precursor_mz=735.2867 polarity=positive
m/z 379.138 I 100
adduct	[2M+Na]+
formula	C18H20N4O4
instrument	Bruker timsTOF Pro 2
collision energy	stepped 20/40/60 eV
ccs	270.3
